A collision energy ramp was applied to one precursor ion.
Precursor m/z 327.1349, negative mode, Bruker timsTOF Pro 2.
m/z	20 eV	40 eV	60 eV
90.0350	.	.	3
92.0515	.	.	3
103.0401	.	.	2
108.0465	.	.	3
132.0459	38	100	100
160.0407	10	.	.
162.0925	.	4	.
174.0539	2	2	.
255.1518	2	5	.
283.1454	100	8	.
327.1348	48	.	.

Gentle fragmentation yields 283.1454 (C17H19N2O2-) as the main ion, while stronger fragmentation makes 132.0459 (C8H6NO-) the main ion.
Precursor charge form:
[M-H]-
Which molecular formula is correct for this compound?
C18H20N2O4
Connectivity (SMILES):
Cc1ccc2oc(C(=O)N3C(C(=O)O)CC4CCCCC43)cc2n1
